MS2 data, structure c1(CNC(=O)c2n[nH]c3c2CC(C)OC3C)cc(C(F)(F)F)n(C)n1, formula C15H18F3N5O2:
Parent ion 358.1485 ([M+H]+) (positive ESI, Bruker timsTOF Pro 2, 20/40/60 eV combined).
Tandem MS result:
110.0221	4
135.0563	30
163.0487	100
179.0827	41
297.0968	3
315.1436	2
340.1390	7
341.1236	34
358.1492	43
CCS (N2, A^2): 182.7
